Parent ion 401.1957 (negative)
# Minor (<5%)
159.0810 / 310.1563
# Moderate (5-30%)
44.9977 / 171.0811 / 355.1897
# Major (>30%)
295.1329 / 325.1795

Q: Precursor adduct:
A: [M+HCOO]-
Q: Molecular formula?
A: C22H28O4
Q: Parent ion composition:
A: C23H29O6-
Q: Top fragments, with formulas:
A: 355.1897 C22H27O4-, 325.1795 C21H25O3-, 295.1329 C19H19O3-, 171.0811 C12H11O-, 159.0810 C11H11O-
Q: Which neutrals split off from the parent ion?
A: CH2O2 (formic acid from the adduct) to 355.1897
Q: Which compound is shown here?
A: vamorolone
Q: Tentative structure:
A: CC1CC2C3CCC4=CC(=O)C=CC4(C)C3=CCC2(C)C1(O)C(=O)CO
Q: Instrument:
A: Orbitrap ID-X
Q: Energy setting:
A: stepped or merged NCE 15/20/60
